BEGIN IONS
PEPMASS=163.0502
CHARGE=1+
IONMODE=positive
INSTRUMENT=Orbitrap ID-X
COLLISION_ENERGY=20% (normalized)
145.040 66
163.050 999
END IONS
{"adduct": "[M+H]+", "formula": "C8H6N2O2", "precursor_ion": "C8H7N2O2+", "fragments": "145.040 C8H5N2O+", "neutral_losses": "H2O (water) to 145.040", "groups": "carboxylic acid; benzene ring; imidazole", "smiles": "O=C(O)c1cccc2[nH]cnc12"}
